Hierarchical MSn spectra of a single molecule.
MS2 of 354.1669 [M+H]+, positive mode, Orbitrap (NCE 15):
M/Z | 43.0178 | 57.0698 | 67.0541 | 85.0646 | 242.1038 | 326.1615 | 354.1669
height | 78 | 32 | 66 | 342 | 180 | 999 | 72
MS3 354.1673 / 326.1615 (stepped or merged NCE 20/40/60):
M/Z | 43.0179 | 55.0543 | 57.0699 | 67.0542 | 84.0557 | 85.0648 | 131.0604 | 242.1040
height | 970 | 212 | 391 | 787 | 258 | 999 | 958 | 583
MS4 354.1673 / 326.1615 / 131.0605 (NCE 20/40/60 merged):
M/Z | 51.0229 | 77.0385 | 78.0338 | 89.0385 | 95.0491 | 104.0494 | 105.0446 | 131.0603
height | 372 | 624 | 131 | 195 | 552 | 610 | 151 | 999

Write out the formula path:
C17H20N7O2+, minus N2 gives C17H20N5O2+, minus C9H13N3O2 gives C8H7N2+
FORMULA	C17H19N7O2
SMILES	O=C(Cc1ccc(-n2cnnn2)cc1)Nc1cnn(CC2CCCO2)c1
